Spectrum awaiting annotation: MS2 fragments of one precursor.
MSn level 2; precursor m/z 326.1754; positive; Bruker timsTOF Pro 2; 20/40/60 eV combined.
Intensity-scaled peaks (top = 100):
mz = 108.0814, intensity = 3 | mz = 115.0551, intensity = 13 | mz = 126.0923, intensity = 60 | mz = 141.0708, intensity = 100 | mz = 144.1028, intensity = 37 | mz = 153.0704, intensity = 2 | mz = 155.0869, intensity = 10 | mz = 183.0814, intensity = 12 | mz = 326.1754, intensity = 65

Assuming [M+H]+, subtracting the adduct gives 326.1754 - 1.0073 = 325.1681 Da for the neutral.
At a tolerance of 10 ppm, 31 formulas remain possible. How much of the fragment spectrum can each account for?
C11H25FN5O3P +0.7 ppm, 100%
C20H23NO3 +1.0 ppm, 100%
C10H21F2N7O3 +2.2 ppm, 95%
C14H24N5O2P +4.2 ppm, 94%
C13H20FN7O2 +5.8 ppm, 94%
Parsimony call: C20H23NO3 (+1.0 ppm, RDBE 10) beats C11H25FN5O3P, which covers the fragments equally but needs more heteroatom kinds.
With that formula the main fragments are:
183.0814 C13H11O+, loss of C7H13NO2
155.0869 C12H11+, loss of C8H13NO3
144.1028 C7H14NO2+, loss of C13H10O
141.0708 C11H9+, loss of C9H15NO3
126.0923 C7H12NO+, loss of C13H12O2
108.0814 C7H10N+, loss of C13H14O3
Cleaved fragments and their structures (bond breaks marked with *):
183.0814 *C(=O)CCc1cccc2ccccc12
155.0869 *CCc1cccc2ccccc12
144.1028 *N1CCCC(CC(=O)O)C1
141.0708 *Cc1cccc2ccccc12
Hence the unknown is c1cc(CCC(=O)N2CCCC(CC(=O)O)C2)c2ccccc2c1, corresponding to C20H23NO3.
